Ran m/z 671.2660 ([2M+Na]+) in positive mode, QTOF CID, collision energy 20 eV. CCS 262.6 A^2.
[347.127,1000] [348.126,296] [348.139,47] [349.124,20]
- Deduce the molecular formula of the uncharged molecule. C18H17FN4O
